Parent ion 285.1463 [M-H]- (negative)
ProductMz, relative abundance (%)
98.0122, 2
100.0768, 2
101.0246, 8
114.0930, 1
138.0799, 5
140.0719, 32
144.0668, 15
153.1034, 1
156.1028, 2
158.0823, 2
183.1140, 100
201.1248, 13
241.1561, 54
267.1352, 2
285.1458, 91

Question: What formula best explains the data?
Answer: C13H22N2O5
Question: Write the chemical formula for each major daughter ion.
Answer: 241.1561 C12H21N2O3-, 201.1248 C9H17N2O3-, 183.1140 C9H15N2O2-, 144.0668 C6H10NO3-, 140.0719 C7H10NO2-
Question: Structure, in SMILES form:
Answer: CC(C)(C)C(=O)NCC(=O)N1CCOCC1CC(=O)O
Question: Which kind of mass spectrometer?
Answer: Bruker timsTOF Pro 2
Question: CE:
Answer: 20/40/60 eV combined
Question: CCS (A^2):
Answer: 167.9
